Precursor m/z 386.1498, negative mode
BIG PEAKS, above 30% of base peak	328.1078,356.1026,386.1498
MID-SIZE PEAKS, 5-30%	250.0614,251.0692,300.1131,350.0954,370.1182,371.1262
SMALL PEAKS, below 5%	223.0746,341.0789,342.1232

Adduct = [M-H]-
Formula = C23H21N3O3
Name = APS-2-79
Smiles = O(C)c1cc2ncnc(Nc3ccc(Oc4ccccc4)cc3C)c2cc1OC
Instrument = Orbitrap ID-X, MSn scans merged into one pseudo-MS2
Collision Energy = NCE 20/40/45/60 merged
